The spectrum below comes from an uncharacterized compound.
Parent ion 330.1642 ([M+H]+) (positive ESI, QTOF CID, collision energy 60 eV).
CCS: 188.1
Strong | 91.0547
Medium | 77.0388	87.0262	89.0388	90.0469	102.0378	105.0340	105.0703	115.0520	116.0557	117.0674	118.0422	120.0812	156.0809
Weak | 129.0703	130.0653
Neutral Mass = 329.1562
Precursor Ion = C18H24N3OS+
Fragments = 156.0809 C11H10N+; 120.0812 C8H10N+; 91.0547 C7H7+; 90.0469 C7H6+; 77.0388 C6H5+
Diagnostic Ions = 105.0340 = benzoyl; 91.0547 = benzyl/tropylium; 77.0388 = phenyl
Formula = C18H23N3OS
Rdbe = 9
Groups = amide, thioether, benzene ring, pyrazole
Smiles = Cc1cc(C)n(Cc2ccc(C(=O)N3CCCSCC3)cc2)n1
